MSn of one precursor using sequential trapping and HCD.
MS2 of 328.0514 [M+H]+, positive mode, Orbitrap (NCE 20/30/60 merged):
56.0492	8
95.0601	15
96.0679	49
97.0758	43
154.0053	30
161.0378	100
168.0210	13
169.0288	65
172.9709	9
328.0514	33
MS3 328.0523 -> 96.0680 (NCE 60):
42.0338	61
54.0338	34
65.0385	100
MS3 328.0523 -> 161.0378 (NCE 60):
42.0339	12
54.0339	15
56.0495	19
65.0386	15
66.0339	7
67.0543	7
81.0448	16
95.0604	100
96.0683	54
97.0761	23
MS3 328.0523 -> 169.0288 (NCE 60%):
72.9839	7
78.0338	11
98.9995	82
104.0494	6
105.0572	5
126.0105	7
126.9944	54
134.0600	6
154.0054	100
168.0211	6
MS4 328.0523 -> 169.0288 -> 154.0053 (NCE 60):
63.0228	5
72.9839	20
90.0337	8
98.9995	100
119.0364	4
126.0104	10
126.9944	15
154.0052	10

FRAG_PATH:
C13H15ClN3O3S+ -(C8H7ClNO3S)-> C5H8N2+
C13H15ClN3O3S+ -(C8H6ClNO)-> C5H9N2O2S+
Formula: C13H14ClN3O3S
Name: 6-chloro-4-[(3,5-dimethyl-1H-pyrazol-4-yl)sulfonyl]-3,4-dihydro-2H-1,4-benzoxazine
Smiles: Cc1n[nH]c(C)c1S(=O)(=O)N1CCOc2ccc(Cl)cc21
